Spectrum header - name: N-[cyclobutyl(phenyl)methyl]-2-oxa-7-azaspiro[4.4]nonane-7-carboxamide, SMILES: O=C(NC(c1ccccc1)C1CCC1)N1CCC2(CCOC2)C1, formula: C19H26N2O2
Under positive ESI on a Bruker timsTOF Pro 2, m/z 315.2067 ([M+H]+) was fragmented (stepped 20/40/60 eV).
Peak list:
67.055 (3, C5H7+), 91.055 (100, C7H7+), 110.097 (2, C7H12N+), 117.071 (2, C9H9+), 128.108 (4, C7H14NO+), 145.102 (19, C11H13+), 154.087 (4, C8H12NO2+), 171.114 (24, C8H15N2O2+), 315.207 (42, C19H27N2O2+)
CCS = 180.2
